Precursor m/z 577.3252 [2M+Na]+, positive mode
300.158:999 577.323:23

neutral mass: 277.1678
formula: C16H23NO3
precursor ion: C32H46N2NaO6+
fragments: 300.158 C16H23NNaO3+
instrument: Bruker timsTOF Pro 2
collision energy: 20 eV
ccs: 249.8
